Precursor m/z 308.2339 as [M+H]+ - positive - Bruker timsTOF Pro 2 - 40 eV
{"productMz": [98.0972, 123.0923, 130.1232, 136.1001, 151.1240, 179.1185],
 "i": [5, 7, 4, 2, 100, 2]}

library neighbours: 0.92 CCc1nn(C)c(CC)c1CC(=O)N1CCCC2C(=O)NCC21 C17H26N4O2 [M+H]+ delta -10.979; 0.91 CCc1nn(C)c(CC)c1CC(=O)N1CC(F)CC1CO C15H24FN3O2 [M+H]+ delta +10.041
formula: C17H29N3O2
precursor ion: C17H30N3O2+
smiles: CCc1nn(C)c(CC)c1CC(=O)N1CCCCC1COC
